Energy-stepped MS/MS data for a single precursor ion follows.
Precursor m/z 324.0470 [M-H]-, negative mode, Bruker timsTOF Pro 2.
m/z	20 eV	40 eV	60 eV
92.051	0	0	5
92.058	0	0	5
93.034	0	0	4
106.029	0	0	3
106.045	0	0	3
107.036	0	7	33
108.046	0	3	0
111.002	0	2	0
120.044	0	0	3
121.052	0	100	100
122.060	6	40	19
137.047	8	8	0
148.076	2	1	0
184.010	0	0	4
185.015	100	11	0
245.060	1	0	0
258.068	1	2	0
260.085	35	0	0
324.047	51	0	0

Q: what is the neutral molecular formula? C15H16ClNO3S
Structure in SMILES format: c1cc(C(C)S(=O)(=O)Cc2ccn(C)c(=O)c2)ccc1Cl
